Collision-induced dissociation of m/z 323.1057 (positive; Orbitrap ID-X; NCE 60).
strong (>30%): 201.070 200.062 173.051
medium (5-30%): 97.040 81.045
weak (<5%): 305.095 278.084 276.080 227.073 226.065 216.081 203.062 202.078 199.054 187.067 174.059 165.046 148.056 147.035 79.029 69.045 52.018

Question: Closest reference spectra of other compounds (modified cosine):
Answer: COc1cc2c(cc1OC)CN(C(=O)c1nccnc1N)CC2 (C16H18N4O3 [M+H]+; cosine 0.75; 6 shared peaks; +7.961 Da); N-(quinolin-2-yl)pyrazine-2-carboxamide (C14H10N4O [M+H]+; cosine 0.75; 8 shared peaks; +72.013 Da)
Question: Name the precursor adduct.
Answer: [M+H]+
Question: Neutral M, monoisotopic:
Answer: 322.0978
Question: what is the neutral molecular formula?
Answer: C16H11FN6O
Question: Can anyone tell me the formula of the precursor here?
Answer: C16H12FN6O+
Question: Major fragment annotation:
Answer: 200.062 C11H7FN3+, 81.045 C4H5N2+, 79.029 C4H3N2+
Question: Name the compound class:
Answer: Organoheterocyclic compounds > Diazanaphthalenes > Benzodiazines
Question: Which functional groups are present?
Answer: amide; benzene ring; aryl fluoride
Question: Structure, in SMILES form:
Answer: O=C(NNc1nc2cc(F)ccc2n2cccc12)c1cnccn1
